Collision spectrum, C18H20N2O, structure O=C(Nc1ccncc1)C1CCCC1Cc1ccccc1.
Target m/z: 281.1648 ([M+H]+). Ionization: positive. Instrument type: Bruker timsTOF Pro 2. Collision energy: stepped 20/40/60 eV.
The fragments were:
(78.035,0.04) "C5H4N+",(81.071,0.03) "C6H9+",(91.055,0.50) "C7H7+",
(95.061,1.00) "C5H7N2+",(96.045,0.06) "C5H6NO+",(117.071,0.03) "C9H9+",
(159.118,0.04) "C12H15+",(281.166,0.62) "C18H21N2O+"
CCS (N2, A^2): 167.7
